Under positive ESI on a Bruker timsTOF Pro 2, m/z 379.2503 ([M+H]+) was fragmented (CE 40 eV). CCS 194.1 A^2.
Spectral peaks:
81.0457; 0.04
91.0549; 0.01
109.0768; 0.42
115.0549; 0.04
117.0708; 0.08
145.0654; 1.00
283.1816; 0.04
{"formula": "C23H30N4O", "smiles": "CCn1ccnc1CN(C(=O)c1ccc2c(c1)CCC2)C1CC12CCNCC2"}
